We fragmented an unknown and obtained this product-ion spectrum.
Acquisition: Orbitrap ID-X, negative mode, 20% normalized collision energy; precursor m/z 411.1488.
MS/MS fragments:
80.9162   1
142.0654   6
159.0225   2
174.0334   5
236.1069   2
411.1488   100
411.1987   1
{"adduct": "[M-H]-", "neutral_mass": "412.1569", "precursor_ion": "C21H23N4O3S-", "formula": "C21H24N4O3S", "rdbe": "12", "groups": "amide; sulfonamide; benzene ring; piperidine; imidazole", "smiles": "CCn1cnc(S(=O)(=O)N2CCC(C(=O)Nc3cccc4ccccc34)CC2)c1", "name": "1-[(1-ETHYL-1H-IMIDAZOL-4-YL)SULFONYL]-N-(NAPHTHALEN-1-YL)PIPERIDINE-4-CARBOXAMIDE"}
